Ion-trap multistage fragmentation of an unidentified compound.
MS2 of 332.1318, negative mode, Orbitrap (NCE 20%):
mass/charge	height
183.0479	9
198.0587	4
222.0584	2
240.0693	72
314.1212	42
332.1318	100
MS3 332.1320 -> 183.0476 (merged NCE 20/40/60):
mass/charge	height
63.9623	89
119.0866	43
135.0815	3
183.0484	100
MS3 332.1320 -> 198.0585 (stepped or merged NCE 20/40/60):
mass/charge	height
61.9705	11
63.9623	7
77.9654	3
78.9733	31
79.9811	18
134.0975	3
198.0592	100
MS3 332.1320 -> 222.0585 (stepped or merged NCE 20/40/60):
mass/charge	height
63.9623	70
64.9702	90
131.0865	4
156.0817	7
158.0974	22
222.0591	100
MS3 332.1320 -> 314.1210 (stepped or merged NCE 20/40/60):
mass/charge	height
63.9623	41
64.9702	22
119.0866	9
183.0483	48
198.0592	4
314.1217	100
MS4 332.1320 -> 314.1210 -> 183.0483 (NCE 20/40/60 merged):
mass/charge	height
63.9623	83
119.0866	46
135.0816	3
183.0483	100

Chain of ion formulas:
C18H22NO3S- -(C9H11NO)-> C9H11O2S-
C18H22NO3S- -(C9H10O)-> C9H12NO2S-
C18H22NO3S- -(C7H10O)-> C11H12NO2S-
C18H22NO3S- -(H2O)-> C18H20NO2S- -(C9H9N)-> C9H11O2S-
Anyone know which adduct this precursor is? [M-H]-
Formula: C18H23NO3S
Any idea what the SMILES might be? Cc1cc(C)c(S(=O)(=O)NCC(O)Cc2ccccc2)cc1C
